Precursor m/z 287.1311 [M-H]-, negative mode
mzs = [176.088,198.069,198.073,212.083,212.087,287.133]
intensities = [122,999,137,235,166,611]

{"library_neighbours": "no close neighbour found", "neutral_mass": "288.1386", "candidate_formulas": "C15H17FN4O (-0.9 ppm), C7H19ClF2N8 (-1.9 ppm), C8H22FN4O4P (+7.3 ppm), C15H22F2OS (+8.4 ppm), C9H19F3N4O3 (-8.8 ppm); 24 CHNOPSFCl formulas within 10 ppm", "formula": "C15H17FN4O", "groups": "amide, aniline nitrogen, benzene ring, piperazine, pyrazole, aryl fluoride", "smiles": "Cc1cc(C(=O)N2CCN(c3ccccc3F)CC2)[nH]n1", "instrument": "Bruker timsTOF Pro 2", "collision_energy": "20 eV", "ccs": "173.6"}
